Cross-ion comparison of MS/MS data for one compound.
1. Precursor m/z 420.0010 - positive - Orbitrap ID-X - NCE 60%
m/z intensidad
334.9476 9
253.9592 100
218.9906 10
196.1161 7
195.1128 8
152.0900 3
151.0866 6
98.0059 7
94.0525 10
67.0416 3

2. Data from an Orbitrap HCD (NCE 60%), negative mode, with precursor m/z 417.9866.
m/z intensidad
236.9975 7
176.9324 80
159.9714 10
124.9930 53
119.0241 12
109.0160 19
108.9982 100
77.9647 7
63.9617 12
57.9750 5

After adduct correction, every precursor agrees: 418.9937 from 420.0010 as [M+H]+, 418.9939 from 417.9866 as [M-H]-.
Formula: C15H15Cl2N3O3S2
Fragments: from the [M+H]+ precursor, 334.9476 C11H9Cl2N2O2S2+; 253.9592 C11H6Cl2NS+; 98.0059 C4H4NS+; 67.0416 C4H5N+
Class: Thioethers / Aryl thioethers
Smiles: CCCNC(=O)NS(=O)(=O)c1cnccc1Sc1ccc(Cl)c(Cl)c1
